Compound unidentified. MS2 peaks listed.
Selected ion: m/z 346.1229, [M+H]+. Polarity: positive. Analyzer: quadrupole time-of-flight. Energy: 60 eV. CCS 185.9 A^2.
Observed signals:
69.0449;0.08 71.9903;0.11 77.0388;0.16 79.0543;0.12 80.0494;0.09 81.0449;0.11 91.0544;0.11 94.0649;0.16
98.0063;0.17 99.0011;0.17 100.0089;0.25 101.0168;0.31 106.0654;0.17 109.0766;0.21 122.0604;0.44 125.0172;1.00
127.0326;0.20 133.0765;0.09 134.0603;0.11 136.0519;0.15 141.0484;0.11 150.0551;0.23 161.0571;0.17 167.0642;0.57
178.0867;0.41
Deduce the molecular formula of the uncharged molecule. C17H19N3O3S. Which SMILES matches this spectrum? CC(Sc1nccn1C1CC1)C(=O)Nc1ccc2c(c1)OCCO2.
